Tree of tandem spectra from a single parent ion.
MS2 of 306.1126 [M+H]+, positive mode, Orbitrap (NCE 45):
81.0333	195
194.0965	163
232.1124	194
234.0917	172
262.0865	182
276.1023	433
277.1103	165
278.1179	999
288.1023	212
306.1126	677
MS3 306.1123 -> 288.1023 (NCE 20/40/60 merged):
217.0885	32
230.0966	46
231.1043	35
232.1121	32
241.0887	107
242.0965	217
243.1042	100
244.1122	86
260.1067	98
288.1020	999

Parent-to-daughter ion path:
C19H16NO3+ -(H2O)-> C19H14NO2+
Question: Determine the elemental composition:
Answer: C19H15NO3
Question: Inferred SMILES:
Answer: c12nc3ccccc3c(C(=O)O)c1CCCC2=Cc1ccco1
